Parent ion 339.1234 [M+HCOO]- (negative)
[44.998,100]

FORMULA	C11H22N2O5S
FRAGMENTS	44.998 CHO2-
SMILES	CC(C)(C)OC(=O)N1CCN(S(=O)(=O)CCO)CC1
INSTRUMENT	Orbitrap ID-X
COLLISION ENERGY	15% (normalized)
